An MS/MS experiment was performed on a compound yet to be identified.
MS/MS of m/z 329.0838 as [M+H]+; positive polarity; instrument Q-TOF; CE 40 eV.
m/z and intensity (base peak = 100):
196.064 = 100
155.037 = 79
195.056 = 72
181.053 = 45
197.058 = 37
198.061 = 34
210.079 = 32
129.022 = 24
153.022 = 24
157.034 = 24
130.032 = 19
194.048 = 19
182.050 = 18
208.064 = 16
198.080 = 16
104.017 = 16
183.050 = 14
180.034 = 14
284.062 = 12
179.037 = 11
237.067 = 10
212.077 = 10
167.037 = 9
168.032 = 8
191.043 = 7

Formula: C13H17ClN4O2S
Smiles: NC(=O)CSCC(=O)N1CCN(c2ccc(Cl)cn2)CC1
